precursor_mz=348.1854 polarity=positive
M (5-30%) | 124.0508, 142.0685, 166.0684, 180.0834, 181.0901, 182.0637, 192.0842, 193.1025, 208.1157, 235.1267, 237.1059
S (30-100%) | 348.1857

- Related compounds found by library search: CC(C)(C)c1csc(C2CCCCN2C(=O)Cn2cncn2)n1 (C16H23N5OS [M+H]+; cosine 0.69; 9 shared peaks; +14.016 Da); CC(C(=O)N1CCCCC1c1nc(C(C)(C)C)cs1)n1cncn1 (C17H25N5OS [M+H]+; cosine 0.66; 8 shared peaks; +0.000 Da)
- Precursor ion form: [M+H]+
- What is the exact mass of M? 347.1780
- Molecular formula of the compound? C17H25N5OS
- Fragmentation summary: 237.1059 C12H17N2OS+; 235.1267 C13H19N2S+; 208.1157 C12H18NS+; 142.0685 C7H12NS+; 124.0508 C5H6N3O+
- Molecular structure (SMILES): CCn1cc(C(=O)N2CCCCC2c2nc(C(C)(C)C)cs2)nn1
- MS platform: Bruker timsTOF Pro 2
- Energy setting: stepped 20/40/60 eV
- CCS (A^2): 183.4
